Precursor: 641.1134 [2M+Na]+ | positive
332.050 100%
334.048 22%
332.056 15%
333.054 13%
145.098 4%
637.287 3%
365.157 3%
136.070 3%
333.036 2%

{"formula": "C12H12ClN5O3", "smiles": "O=C(Nc1cc(-n2cnnn2)ccc1Cl)C1COCCO1", "instrument": "Bruker timsTOF Pro 2", "collision_energy": "20/40/60 eV combined"}
